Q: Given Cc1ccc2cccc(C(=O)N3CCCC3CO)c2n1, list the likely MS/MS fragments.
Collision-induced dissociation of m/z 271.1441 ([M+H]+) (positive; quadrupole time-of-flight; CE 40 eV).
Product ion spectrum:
faint, <5% | 84.0815 [C5H10N+]; 253.1347 [C16H17N2O+]
moderate, 5-30% | 115.0550
intense, >30% | 142.0662 [C10H8N+]; 170.0610 [C11H8NO+]
Collision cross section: 161.7
